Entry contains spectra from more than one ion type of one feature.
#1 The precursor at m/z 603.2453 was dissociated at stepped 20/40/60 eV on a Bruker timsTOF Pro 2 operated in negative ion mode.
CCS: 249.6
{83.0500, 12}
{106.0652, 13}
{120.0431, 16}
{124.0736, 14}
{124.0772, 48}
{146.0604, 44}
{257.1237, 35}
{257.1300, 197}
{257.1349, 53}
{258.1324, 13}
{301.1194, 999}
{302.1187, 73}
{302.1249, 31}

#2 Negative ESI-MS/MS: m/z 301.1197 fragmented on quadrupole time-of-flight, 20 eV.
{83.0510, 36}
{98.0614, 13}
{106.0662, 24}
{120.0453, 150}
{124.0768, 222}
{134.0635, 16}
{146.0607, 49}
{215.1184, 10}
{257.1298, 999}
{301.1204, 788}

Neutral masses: 302.1263 from 603.2453 as [2M-H]-; 302.1270 from 301.1197 as [M-H]-.
formula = C16H18N2O4
fragments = from the [2M-H]- precursor, 301.1194 C16H17N2O4-, 257.1300 C15H17N2O2-, 146.0604 C9H8NO-, 124.0772 C7H10NO-
smiles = Cc1noc(C)c1CCCNC(=O)c1cccc(C(=O)O)c1
